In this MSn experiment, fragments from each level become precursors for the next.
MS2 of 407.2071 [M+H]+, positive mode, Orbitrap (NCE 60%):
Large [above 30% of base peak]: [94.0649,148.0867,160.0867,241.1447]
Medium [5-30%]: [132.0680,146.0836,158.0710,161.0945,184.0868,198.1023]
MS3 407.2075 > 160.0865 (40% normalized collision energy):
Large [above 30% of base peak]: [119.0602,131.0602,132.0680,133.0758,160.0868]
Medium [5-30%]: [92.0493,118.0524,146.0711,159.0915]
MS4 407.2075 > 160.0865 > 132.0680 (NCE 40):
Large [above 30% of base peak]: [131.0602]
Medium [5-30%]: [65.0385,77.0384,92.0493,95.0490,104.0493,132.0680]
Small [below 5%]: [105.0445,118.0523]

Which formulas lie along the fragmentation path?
C23H27N4O3+ -(C14H17NO3)-> C9H10N3+ -(CH2N)-> C8H8N2+
Which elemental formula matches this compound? C23H26N4O3. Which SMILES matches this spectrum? COc1ccccc1OCC(=O)N1CC2CN(c3nc4ccccc4n3C)CC2C1.
